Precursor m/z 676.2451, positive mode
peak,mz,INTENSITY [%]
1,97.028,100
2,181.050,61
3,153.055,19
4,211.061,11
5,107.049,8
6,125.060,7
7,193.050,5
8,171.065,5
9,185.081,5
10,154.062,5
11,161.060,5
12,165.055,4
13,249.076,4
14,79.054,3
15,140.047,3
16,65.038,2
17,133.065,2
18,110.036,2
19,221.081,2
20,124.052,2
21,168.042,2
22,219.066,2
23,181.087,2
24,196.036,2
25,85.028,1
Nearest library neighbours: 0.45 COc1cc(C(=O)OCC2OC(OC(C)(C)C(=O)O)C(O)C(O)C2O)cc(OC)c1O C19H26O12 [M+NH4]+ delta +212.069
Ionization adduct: [M+NH4]+
Neutral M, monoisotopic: 658.2109
Assigned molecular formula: C29H38O17
Q: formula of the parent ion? C29H42NO17+
Product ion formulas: 211.061 C10H11O5+; 193.050 C10H9O4+; 181.050 C9H9O4+; 171.065 C8H11O4+; 153.055 C8H9O3+; 125.060 C7H9O2+; 107.049 C7H7O+; 97.028 C5H5O2+
Any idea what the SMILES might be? COc1cc(C(=O)OCC2(O)COC(OCC3OC(Oc4c(OC)cc(CO)cc4OC)C(O)C(O)C3O)C2O)cc(OC)c1O
Instrument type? Orbitrap ID-X
CE: 60% (normalized)
